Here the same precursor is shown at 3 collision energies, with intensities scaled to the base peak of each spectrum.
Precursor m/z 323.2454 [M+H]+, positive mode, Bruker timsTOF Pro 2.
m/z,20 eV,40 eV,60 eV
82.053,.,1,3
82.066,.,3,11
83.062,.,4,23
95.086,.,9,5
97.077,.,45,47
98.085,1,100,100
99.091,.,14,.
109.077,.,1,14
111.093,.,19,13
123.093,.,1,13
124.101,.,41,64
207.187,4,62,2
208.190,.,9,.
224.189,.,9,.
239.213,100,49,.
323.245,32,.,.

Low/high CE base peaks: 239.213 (C14H27N2O+) / 98.085 (C5H10N2+).
Q: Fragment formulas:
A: 239.213 C14H27N2O+; 207.187 C13H23N2+; 124.101 C7H12N2+; 123.093 C7H11N2+; 111.093 C6H11N2+; 109.077 C6H9N2+; 98.085 C5H10N2+; 97.077 C5H9N2+
Q: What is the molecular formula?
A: C17H30N4O2
Q: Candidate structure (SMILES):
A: C1C(c2nc(C)no2)N(C)CCN1CC(OC)C1CCCCC1
